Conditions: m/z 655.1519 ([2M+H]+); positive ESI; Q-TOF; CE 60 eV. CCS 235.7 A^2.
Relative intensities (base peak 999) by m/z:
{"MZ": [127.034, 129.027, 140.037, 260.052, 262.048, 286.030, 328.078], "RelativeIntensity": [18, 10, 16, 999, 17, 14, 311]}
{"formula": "C13H17N3O3S2", "smiles": "O=C(Nc1nc2c(s1)CN(S(=O)(=O)C1CC1)CC2)C1CC1", "name": "N-[5-(cyclopropanesulfonyl)-4H,5H,6H,7H-[1,3]thiazolo[5,4-c]pyridin-2-yl]cyclopropanecarboxamide"}
